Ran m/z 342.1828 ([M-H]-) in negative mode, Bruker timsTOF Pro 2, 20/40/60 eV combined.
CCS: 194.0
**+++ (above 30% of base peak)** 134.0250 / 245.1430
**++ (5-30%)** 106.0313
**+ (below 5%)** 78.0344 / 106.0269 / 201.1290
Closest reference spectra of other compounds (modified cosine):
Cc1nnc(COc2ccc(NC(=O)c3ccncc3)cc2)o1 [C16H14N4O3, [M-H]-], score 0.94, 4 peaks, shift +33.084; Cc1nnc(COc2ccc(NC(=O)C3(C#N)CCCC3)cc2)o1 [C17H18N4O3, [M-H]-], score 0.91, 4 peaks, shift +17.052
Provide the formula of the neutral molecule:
C19H25N3O3
Main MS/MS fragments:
245.1430 C15H19NO2-; 134.0250 C7H4NO2-; 106.0313 C6H4NO-
Proposed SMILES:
c1cc(NC(=O)CCC2CCCCC2)ccc1OCc1nnc(C)o1
Name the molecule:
3-cyclohexyl-N-{4-[(5-methyl-1,3,4-oxadiazol-2-yl)methoxy]phenyl}propanamide
